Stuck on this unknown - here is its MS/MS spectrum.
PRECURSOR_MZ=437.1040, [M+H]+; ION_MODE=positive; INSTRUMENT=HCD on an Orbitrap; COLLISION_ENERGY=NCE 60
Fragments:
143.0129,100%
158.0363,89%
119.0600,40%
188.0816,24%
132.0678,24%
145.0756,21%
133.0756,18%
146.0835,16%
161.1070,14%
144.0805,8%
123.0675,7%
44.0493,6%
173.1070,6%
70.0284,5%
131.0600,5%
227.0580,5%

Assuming [M+H]+, what neutral mass results? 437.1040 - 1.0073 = 436.0967 Da.
5 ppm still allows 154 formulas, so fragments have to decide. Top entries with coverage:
C17H17FN6O5S +0.5 ppm, 100%
C18H21N4O5PS -0.7 ppm, 100%
C14H22Cl2N8O2S +0.9 ppm, 100%
C15H19F3N6O2S2 +1.0 ppm, 100%
C19H21ClN4O4S -1.1 ppm, 100%
In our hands C19H21ClN4O4S and C17H17FN6O5S covered the product ions equally; we went with C19H21ClN4O4S (-1.1 ppm, RDBE 11).
Main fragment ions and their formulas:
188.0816 C10H10N3O+, loss of C9H12ClNO3S
158.0363 C7H9ClNO+, loss of C12H13N3O3S
145.0756 C9H9N2+, loss of C10H13ClN2O4S
132.0678 C8H8N2+, loss of C11H14ClN2O4S
119.0600 C7H7N2+, loss of C12H15ClN2O4S
Note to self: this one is COc1ccc(Cl)cc1NC(=O)NCCN1c2ccccc2N(C2CC2)S1(=O)=O, C19H21ClN4O4S.
